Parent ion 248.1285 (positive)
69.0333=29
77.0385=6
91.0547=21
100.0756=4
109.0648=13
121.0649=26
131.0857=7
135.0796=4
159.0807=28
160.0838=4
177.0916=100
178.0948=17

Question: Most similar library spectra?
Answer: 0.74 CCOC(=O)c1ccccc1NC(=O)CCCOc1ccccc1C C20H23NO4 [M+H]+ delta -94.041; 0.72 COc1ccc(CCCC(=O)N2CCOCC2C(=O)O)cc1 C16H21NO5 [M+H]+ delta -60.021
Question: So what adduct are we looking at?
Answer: [M+H-NH3]+
Question: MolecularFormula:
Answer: C14H20N2O3
Question: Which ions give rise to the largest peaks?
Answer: 177.0916 C11H13O2+; 159.0807 C11H11O+; 131.0857 C10H11+; 121.0649 C8H9O+; 109.0648 C7H9O+; 91.0547 C7H7+; 77.0385 C6H5+; 69.0333 C4H5O+
Question: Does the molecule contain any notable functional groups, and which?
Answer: amide, benzene ring
Question: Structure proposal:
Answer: Cc1cccc(OCCCC(=O)N(C)CC(N)=O)c1
Question: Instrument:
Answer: Bruker timsTOF Pro 2
Question: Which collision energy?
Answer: stepped 20/40/60 eV
Question: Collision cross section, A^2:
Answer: 152.6
